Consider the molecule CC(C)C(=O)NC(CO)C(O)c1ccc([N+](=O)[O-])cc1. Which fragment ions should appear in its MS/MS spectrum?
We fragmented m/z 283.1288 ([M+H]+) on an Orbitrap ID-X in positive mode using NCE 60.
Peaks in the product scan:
1) (130.0650,100)
2) (43.0541,83)
3) (131.0728,75)
4) (41.0385,67)
5) (119.0728,53)
6) (165.0660,31)
7) (118.0649,16)
8) (132.0568,16)
9) (148.0630,8)
10) (160.0632,7)
11) (90.0462,7)
12) (59.0363,7)
